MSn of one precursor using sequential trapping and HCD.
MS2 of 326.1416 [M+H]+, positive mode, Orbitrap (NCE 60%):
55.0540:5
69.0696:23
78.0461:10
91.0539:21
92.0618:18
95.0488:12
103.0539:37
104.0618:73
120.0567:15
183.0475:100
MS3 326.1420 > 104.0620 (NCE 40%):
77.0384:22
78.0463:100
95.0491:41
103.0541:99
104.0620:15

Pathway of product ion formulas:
C16H24NO4S+ -(C8H16NO4S)-> C8H8+
formula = C16H23NO4S
name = N-[(3-methanesulfonyl-4-methylphenyl)methyl]-3-(propan-2-yl)oxetane-3-carboxamide
smiles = Cc1ccc(CNC(=O)C2(C(C)C)COC2)cc1S(C)(=O)=O
